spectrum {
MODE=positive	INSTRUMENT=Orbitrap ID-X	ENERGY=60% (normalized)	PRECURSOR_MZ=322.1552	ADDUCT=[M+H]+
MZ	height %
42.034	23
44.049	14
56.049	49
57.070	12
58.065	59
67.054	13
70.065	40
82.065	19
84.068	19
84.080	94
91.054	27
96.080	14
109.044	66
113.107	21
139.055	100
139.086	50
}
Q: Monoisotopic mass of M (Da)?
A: 321.1489
Q: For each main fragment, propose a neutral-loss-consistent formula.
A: 139.086 C7H11N2O+, 139.055 C8H8FO+, 109.044 C7H6F+, 91.054 C7H7+, 84.080 C5H10N+, 70.065 C4H8N+, 58.065 C3H8N+, 56.049 C3H6N+
Q: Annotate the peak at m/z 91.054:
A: C7H7+
Q: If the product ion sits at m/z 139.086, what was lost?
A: C9H10FNO2
Q: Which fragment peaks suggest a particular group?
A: 109.044 = fluorobenzyl, 91.054 = benzyl/tropylium
Q: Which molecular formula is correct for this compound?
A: C16H20FN3O3
Q: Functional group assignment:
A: lactam, methoxy, urea, benzene ring, piperazine, aryl fluoride
Q: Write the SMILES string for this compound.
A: COc1cc(F)cc(CNC(=O)N2CCN(C3CC3)C(=O)C2)c1
